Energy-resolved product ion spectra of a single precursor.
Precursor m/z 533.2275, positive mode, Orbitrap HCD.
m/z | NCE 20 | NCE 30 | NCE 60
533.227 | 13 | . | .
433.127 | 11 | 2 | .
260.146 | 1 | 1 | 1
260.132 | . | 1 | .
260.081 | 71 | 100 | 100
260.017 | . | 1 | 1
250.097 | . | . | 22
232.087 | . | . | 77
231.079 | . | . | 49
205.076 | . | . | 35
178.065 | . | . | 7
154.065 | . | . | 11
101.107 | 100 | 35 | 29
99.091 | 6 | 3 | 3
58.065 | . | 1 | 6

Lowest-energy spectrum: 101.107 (C5H13N2+) on top. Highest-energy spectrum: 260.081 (C16H10N3O+) on top.
ADDUCT	[M+H]+
FORMULA	C29H27F3N6O
CLASS	Benzene and substituted derivatives / Anilides
SMILES	Cc1ccc(C(=O)Nc2ccc(CN3CCN(C)CC3)c(C(F)(F)F)c2)cc1C#Cc1cnc2cccnn12
NAME	Ponatinib
